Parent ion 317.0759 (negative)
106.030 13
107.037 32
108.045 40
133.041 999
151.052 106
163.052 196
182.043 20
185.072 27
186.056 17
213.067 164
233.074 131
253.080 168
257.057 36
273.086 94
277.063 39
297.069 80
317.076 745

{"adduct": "[M-H]-", "formula": "C13H13F3N2O4", "precursor_ion": "C13H12F3N2O4-", "groups": "carboxylic acid; amide; pyridine; pyrrolidine; trifluoromethyl", "smiles": "Cc1cc(=O)[nH]cc1C(=O)N1CC(C(=O)O)C(C(F)(F)F)C1", "instrument": "Bruker timsTOF Pro 2", "collision_energy": "stepped 20/40/60 eV", "ccs": "164.4"}
